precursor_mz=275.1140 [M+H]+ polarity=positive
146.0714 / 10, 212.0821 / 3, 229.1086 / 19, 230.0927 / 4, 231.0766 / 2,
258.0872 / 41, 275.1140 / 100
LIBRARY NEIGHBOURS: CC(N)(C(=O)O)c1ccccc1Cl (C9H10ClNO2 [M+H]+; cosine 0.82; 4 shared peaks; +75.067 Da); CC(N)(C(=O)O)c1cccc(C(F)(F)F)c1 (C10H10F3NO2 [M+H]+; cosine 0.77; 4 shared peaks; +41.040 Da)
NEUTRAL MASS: 274.1066
CANDIDATE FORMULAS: C13H14N4O3 (+0.5 ppm), C9H19FO8 (+1.2 ppm), C13H22O2S2 (+2.2 ppm), C6H20ClN6O2P (-2.4 ppm), C7H20Cl2N6O (-3.1 ppm); 12 CHNOPSFCl formulas within 5 ppm
FORMULA: C13H14N4O3
FRAGMENTS: 258.0872 C13H12N3O3+, 230.0927 C12H12N3O2+, 229.1086 C12H13N4O+, 212.0821 C12H10N3O+, 146.0714 C8H8N3+
SMILES: c1cccc2ncnc(NC(CCC(N)=O)C(=O)O)c12
INSTRUMENT: Orbitrap ID-X
COLLISION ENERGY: 20% (normalized)
